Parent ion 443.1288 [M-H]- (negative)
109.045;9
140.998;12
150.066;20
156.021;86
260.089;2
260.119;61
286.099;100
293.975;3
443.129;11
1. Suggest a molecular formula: C22H22ClFN4O3
2. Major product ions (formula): 109.045 C7H6F-
3. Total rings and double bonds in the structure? 13
4. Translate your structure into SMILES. COc1ccc(Cl)cc1NC(=O)N1CCCC(c2nnc(Cc3ccc(F)cc3)o2)C1
5. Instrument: Orbitrap ID-X
6. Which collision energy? 20% (normalized)
